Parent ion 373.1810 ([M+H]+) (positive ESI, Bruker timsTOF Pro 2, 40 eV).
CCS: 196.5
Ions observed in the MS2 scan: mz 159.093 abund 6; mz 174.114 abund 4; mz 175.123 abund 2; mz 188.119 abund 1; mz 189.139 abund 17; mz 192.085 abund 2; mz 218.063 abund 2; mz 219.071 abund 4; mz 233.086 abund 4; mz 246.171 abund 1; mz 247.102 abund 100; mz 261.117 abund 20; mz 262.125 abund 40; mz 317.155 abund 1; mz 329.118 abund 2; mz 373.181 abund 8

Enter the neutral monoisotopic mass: 372.1732
Deduce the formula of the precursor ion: C18H25N6OS+
State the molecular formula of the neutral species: C18H24N6OS
Structure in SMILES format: CCc1nc(CSc2nnc(-c3ccc(N(CC)CC)cc3)n2C)no1
